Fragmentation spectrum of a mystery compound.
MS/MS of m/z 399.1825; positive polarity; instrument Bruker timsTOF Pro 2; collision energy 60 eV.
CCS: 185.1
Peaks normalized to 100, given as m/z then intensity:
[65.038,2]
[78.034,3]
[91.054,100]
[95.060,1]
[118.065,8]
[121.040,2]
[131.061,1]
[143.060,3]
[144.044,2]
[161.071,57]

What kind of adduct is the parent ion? [M+H]+. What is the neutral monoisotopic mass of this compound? 398.1743. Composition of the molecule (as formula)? C24H22N4O2. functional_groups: amide; benzene ring; pyridine; pyrimidine. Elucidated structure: Cc1cccc2c(=O)n(CCC(=O)N(Cc3ccccc3)c3ccccn3)cnc12.
